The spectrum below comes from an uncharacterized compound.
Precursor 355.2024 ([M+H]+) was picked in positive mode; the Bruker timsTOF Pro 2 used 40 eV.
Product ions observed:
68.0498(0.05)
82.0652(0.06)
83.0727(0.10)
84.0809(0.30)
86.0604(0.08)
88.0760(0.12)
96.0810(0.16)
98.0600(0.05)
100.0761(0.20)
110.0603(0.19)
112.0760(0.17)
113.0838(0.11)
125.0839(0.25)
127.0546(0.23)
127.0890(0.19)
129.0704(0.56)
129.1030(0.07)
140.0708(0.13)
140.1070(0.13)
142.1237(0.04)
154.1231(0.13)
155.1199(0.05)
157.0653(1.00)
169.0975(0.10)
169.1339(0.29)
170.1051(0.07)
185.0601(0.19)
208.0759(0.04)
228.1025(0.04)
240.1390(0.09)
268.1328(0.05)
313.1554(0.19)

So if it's [M+H]+, the molecule itself is 355.2024 - 1.0073 = 354.1951 Da.
44 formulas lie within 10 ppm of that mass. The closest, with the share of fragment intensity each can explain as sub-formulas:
C14H26N8OS +0.3 ppm, 92%
C21H26N2O3 +2.2 ppm, 96%
C15H27N6O2P +5.1 ppm, 91%
C14H23FN8O2 +6.6 ppm, 91%
With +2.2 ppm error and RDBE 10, C21H26N2O3 fits the fragments better than the alternatives.
Annotated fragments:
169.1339 C9H17N2O+, loss of C12H10O2
157.0653 C11H9O+, loss of C10H18N2O2
129.0704 C10H9+, loss of C11H18N2O3
127.0546 C10H7+, loss of C11H20N2O3
125.0839 C7H11NO+, loss of C14H16NO2
100.0761 C5H10NO+, loss of C16H17NO2; methylene-morpholinium
84.0809 C5H10N+, loss of C16H17NO3
Structural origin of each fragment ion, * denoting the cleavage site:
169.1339 *N1CC(C)C(N2CCOCC2)C1
157.0653 *COc1ccc2ccccc2c1
129.0704 *c1ccc2ccccc2c1
127.0546 *c1ccc2ccccc2c1
Final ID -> CC1CN(C(=O)COc2ccc3ccccc3c2)CC1N1CCOCC1 | C21H26N2O3
